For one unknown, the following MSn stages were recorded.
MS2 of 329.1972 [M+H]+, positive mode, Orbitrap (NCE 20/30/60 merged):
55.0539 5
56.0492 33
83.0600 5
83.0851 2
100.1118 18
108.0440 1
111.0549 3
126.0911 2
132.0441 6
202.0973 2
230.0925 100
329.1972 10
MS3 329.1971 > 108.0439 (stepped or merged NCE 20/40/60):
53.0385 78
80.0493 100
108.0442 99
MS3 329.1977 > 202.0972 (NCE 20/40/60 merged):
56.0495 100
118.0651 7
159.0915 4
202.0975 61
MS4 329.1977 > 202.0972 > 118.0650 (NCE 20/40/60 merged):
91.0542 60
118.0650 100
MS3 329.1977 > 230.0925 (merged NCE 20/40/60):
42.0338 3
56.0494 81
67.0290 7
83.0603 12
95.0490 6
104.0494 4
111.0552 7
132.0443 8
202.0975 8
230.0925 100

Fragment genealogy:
C18H25N4O2+ -(C12H19N3O)-> C6H6NO+
C18H25N4O2+ -(C7H13NO)-> C11H12N3O+
C18H25N4O2+ -(C6H13N)-> C12H12N3O2+
Chemical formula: C18H24N4O2. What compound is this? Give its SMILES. Cc1c(NC(=O)N2CCC(C)CC2)c(=O)n(-c2ccccc2)n1C. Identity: N-(1,5-dimethyl-3-oxo-2-phenyl-2,3-dihydro-1H-pyrazol-4-yl)-4-methyl-1-piperidinecarboxamide.
